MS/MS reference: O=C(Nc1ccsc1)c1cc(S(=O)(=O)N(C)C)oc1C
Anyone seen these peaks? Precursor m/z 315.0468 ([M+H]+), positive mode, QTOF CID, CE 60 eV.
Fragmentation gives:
strong (>30%): 96.0816 82.0663
medium (5-30%): 124.0759 109.0535 109.0290 108.0221 107.0294 81.0587
Ion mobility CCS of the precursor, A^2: 175.5
